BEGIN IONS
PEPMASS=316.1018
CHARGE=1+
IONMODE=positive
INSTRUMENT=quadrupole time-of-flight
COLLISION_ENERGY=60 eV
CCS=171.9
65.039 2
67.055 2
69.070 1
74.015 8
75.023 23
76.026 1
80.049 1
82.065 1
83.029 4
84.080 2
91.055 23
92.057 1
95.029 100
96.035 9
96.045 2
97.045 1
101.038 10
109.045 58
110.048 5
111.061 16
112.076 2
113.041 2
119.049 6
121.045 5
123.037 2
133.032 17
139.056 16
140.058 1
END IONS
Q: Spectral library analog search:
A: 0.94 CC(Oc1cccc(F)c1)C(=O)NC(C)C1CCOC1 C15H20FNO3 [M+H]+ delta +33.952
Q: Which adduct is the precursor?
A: [M+H]+
Q: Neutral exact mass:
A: 315.0941
Q: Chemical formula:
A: C14H18FNO4S
Q: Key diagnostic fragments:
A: 109.045 = fluorobenzyl
Q: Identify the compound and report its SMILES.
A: CC(Oc1cccc(F)c1)C(=O)NCC1CCS(=O)(=O)C1
